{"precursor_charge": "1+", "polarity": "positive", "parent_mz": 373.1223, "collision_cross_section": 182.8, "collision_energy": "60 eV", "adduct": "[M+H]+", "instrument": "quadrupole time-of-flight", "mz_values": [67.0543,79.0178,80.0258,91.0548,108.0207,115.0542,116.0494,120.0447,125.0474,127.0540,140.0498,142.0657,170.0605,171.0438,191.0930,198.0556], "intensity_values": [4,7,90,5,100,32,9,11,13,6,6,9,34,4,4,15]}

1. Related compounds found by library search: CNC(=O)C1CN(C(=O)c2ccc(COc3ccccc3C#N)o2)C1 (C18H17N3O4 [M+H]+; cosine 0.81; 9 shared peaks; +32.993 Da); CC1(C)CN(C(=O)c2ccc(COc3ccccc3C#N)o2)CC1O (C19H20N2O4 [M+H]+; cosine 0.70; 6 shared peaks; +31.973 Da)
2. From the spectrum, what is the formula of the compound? C19H20N2O4S
3. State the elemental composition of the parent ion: C19H21N2O4S+
4. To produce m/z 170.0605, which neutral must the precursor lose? C8H13NO3S
5. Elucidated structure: CS(=O)C1(CNC(=O)c2ccc(COc3ccccc3C#N)o2)CCC1
